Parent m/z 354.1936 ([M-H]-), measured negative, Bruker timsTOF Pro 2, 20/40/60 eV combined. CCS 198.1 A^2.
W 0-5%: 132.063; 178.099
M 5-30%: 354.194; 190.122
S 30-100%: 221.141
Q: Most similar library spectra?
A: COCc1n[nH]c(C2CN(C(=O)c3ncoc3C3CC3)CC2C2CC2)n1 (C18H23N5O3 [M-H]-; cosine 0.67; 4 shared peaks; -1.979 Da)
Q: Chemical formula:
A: C19H25N5O2
Q: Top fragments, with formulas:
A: 221.141 C11H17N4O-
Q: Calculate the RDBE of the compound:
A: 10
Q: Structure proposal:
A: COCc1n[nH]c(C2CN(C(=O)c3cc[nH]c3C3CC3)CC2C2CC2)n1
